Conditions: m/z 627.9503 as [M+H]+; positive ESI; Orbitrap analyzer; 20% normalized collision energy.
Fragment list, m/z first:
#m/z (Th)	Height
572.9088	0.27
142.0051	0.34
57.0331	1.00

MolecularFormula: C24H17BrCl2FN3O5S
Identify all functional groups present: amide, nitrile, sulfonamide, benzene ring, aryl fluoride, aryl chloride, aryl bromide
Proposed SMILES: O=C(CC)NS(=O)(=O)c1ccc(NC(=O)Cc2ccc(Br)c(Oc3cc(Cl)cc(C#N)c3)c2F)c(Cl)c1
Which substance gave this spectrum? Elsulfavirine
